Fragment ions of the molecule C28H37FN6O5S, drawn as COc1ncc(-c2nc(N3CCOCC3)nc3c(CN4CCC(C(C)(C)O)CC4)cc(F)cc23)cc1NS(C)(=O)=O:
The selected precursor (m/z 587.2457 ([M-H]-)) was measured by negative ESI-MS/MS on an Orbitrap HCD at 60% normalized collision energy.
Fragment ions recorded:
strong (>30%): 63.9618 78.9853 465.2402 494.2425
medium (5-30%): 76.9697 308.1064 338.1405 351.1124 352.1196 353.1270 366.1350 410.1987 440.2066 445.1206 466.2471 467.2319 493.2359
weak (<5%): 324.1255
